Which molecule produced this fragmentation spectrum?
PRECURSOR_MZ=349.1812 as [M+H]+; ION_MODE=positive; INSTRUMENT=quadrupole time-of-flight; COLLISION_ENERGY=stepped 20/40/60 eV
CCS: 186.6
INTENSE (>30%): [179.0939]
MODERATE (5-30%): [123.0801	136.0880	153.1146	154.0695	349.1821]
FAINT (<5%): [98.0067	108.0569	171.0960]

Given [M+H]+, one obtains M = 349.1812 - 1.0073 = 348.1739 Da.
Of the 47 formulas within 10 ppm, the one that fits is C16H24N6OS (+2.0 ppm, RDBE 8).
Explained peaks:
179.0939 C8H11N4O+, loss of C8H14N2S
171.0960 C8H15N2S+, loss of C8H10N4O
154.0695 C8H12NS+, loss of C8H13N5O
153.1146 C7H13N4+, loss of C9H12N2OS
136.0880 C7H10N3+, loss of C9H15N3OS
Structure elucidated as C(C)(C)(C)c1nc(CNC(=O)NCCc2nnc3n2CCC3)cs1; its formula is C16H24N6OS.
